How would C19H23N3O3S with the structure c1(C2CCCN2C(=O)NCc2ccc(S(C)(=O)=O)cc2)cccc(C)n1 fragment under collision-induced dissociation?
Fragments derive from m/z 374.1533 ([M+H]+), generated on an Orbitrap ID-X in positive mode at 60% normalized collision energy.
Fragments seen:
(94.065 : 100) [C6H8N+]
(146.096 : 52) [C10H12N+]
(134.096 : 44) [C9H12N+]
(163.123 : 39) [C10H15N2+]
(189.102 : 26) [C11H13N2O+]
(131.073 : 25) [C9H9N+]
(70.065 : 20) [C4H8N+]
(133.089 : 13) [C9H11N+]
(144.081 : 13) [C10H10N+]
(132.081 : 13) [C9H10N+]
(107.073 : 5) [C7H9N+]
(120.081 : 4) [C8H10N+]
